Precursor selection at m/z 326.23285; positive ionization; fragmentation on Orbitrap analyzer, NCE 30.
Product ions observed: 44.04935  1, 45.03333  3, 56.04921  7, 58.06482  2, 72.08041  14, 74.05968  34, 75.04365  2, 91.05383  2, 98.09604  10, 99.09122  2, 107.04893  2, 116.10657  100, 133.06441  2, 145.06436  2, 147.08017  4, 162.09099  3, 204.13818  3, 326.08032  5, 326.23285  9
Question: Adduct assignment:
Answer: [M+H]+
Question: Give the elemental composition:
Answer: C18H31NO4
Question: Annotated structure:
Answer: CC(C)NCC(O)COc1ccc(COCCOC(C)C)cc1
Question: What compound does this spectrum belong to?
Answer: Bisoprolol
